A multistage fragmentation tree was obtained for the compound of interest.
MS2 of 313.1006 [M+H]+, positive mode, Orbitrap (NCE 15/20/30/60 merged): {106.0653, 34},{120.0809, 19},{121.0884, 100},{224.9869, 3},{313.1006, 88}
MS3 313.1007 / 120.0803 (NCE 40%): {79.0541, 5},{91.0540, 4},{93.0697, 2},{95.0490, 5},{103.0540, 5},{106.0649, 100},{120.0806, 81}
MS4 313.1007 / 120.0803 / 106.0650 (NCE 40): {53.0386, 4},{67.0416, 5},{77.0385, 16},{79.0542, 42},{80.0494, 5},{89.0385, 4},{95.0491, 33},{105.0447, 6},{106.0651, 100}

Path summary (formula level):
C17H17N2O2S+, minus C9H7NO2S gives C8H10N+, minus CH2 gives C7H8N+
1. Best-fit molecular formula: C17H16N2O2S
2. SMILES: Cc1ccc(NS(=O)(=O)c2cccc3cccnc23)c(C)c1
